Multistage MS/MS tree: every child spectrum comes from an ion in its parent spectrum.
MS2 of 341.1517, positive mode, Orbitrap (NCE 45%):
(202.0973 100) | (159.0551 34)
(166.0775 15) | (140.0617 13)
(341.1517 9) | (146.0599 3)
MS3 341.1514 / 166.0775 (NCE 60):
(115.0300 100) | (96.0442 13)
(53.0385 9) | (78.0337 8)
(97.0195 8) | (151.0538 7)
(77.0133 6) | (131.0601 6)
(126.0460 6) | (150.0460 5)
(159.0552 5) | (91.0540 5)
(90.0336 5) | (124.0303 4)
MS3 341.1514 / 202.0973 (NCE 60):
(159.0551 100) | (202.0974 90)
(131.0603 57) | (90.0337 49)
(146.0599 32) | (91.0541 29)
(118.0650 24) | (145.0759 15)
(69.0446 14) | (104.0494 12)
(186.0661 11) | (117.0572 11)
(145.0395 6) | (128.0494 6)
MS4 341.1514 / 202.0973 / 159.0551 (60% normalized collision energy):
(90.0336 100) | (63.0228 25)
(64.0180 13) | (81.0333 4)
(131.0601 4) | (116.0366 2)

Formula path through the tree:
C17H18FN6O+, minus C9H9N3O gives C8H9FN3+
C17H18FN6O+, minus C6H6FN3 gives C11H12N3O+, minus C2H5N gives C9H7N2O+
{"adduct": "[M+H]+", "formula": "C17H17FN6O", "smiles": "c1nc(N2CCN(c3nc4ccccc4c(=O)n3C)CC2)ncc1F"}
